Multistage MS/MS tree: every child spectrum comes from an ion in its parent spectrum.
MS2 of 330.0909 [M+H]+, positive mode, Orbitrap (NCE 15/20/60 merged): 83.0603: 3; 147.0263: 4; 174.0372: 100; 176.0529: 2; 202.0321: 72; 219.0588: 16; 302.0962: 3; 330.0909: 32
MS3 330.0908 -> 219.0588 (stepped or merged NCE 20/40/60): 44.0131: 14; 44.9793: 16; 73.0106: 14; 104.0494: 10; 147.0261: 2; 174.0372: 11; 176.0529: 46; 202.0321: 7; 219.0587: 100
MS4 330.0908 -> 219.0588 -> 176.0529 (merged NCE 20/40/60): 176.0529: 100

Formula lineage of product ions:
C16H16N3O3S+ -(C5H5NO2)-> C11H11N2OS+ -(CHNO)-> C10H10NS+
FORMULA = C16H15N3O3S
SMILES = Cc1csc(-c2cccc(C(=O)NC3CCC(=O)NC3=O)c2)n1
